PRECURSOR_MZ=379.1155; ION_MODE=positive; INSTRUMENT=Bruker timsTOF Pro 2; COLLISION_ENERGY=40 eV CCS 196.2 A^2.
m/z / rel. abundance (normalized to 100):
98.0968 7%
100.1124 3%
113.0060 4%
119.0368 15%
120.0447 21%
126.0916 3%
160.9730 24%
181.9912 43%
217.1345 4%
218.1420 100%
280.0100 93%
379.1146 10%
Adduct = [M+H]+
Neutral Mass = 378.1072
Precursor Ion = C18H23N2O3S2+
Fragments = 280.0100 C12H10NO3S2+; 218.1420 C13H18N2O+; 217.1345 C13H17N2O+; 181.9912 C7H4NO3S+; 160.9730 C5H5O2S2+; 120.0447 C7H6NO+; 119.0368 C7H5NO+; 98.0968 C6H12N+
Formula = C18H22N2O3S2
Rdbe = 9
Groups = amide; aniline nitrogen; sulfonamide; benzene ring; piperidine; thiophene
Smiles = S(=O)(=O)(Nc1ccc(C(=O)N2CCC(C)CC2)cc1)c1ccc(C)s1
